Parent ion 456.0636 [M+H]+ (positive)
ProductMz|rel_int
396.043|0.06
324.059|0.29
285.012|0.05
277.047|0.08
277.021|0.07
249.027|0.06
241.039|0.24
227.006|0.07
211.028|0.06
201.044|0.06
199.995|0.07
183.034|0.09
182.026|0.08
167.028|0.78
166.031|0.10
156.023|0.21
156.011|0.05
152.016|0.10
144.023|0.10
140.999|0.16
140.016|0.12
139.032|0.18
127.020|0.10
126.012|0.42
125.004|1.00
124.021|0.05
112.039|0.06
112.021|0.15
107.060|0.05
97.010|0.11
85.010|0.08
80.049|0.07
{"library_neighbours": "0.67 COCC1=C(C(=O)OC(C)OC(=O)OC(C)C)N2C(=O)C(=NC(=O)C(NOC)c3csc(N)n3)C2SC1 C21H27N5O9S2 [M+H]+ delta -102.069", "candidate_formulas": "C11H21Cl2F5N3O4P (-0.8 ppm), C16H17N5O7S2 (-1.4 ppm), C13H24ClFNO9PS (-4.1 ppm); 179 CHNOPSFCl formulas within 5 ppm", "formula": "C16H17N5O7S2", "precursor_ion": "C16H18N5O7S2+", "fragments": "167.028 C7H7N2OS+; 126.012 C4H4N3S+; 125.004 C4H3N3S+", "np_class": "Amino acids and Peptides > β-lactams > Cephalosporins", "groups": "carboxylic acid, ester, amide, lactam, thioether, thiazole", "smiles": "CON=C(C(=O)NC1C(=O)N2C(C(=O)O)=C(COC(C)=O)CSC12)c1csc(N)n1", "name": "cefotaxime", "reported_from": "Melodinus khasianus, Melodinus cochinchinensis", "instrument": "Orbitrap ID-X", "collision_energy": "NCE 15/20/60 merged"}
